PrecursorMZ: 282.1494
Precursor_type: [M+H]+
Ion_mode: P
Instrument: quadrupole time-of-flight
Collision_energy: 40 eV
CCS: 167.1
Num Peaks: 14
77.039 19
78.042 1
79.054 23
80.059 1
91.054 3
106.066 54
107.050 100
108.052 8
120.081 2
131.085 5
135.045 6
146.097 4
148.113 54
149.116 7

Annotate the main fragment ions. 148.113 C10H14N+, 107.050 C7H7O+, 106.066 C7H8N+. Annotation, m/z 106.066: C7H8N+. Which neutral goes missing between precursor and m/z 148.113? C8H6O2. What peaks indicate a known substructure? 91.054 = benzyl/tropylium; 77.039 = phenyl. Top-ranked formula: C18H19NO2. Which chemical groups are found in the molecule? amide, phenol, benzene ring. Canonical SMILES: O=C(Cc1ccccc1O)Nc1cccc2c1CCCC2.
